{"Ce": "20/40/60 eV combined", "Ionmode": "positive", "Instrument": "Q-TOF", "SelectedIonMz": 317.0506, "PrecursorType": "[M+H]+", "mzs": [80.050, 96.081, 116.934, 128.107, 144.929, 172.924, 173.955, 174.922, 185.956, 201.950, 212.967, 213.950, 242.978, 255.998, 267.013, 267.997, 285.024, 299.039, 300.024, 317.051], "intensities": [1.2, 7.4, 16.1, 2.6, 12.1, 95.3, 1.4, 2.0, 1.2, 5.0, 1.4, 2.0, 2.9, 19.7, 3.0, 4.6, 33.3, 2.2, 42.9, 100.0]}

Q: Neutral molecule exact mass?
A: 316.0423
Q: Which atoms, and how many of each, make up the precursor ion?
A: C12H18BrN2O3+
Q: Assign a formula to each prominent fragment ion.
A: 300.024 C12H15BrNO3+; 285.024 C11H14BrN2O2+; 255.998 C10H11BrNO2+; 201.950 C6H5BrNO2+; 172.924 C5H2BrO2+; 144.929 C4H2BrO+; 116.934 C3H2Br+; 96.081 C6H10N+
Q: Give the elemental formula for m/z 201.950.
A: C6H5BrNO2+
Q: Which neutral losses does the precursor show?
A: H3N (ammonia) to 300.024, CH4O (methanol) to 285.024
Q: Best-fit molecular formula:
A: C12H17BrN2O3
Q: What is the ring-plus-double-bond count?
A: 5
Q: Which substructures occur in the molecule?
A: amide, methoxy, primary amine, piperidine, furan, aryl bromide
Q: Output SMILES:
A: COC1CCN(C(=O)c2coc(Br)c2)C(CN)C1
